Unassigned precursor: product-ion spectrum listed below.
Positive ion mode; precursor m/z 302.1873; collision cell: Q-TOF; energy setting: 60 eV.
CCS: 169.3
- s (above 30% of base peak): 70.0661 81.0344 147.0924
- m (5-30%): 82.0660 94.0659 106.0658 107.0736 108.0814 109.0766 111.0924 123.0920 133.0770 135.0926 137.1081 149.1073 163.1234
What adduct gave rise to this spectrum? [M+H]+
Mass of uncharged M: 301.1790
Fragment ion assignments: 147.0924 C9H11N2+, 133.0770 C8H9N2+, 123.0920 C7H11N2+, 81.0344 C5H5O+, 70.0661 C4H8N+
Determine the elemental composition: C17H23N3O2
Structure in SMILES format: Cc1nn(C)c(C)c1C1CCCN1C(=O)CCc1ccco1
